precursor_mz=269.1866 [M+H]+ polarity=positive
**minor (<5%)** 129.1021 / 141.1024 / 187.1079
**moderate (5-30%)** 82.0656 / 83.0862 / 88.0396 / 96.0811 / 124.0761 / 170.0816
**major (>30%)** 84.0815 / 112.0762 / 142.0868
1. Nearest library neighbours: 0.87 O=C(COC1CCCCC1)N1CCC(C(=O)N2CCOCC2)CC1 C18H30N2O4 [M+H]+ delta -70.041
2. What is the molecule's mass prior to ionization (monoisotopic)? 268.1787
3. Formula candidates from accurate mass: C11H25FN2O4 (-1.9 ppm), C14H24N2O3 (+2.4 ppm), C12H26F2N2S (+3.2 ppm), C9H25ClN6O (+5.5 ppm), C14H24F4 (-7.8 ppm); 10 CHNOPSFCl formulas within 10 ppm
4. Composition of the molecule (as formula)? C14H24N2O3
5. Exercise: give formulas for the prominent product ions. 170.0816 C8H12NO3+; 142.0868 C7H12NO2+; 112.0762 C6H10NO+; 96.0811 C6H10N+; 84.0815 C5H10N+
6. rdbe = 4
7. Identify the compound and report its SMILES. NC(=O)C1CCN(C(=O)COC2CCCCC2)CC1
8. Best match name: 1-[2-(cyclohexyloxy)acetyl]piperidine-4-carboxamide
9. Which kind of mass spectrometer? Bruker timsTOF Pro 2
10. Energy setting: 40 eV
11. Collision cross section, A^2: 166.6
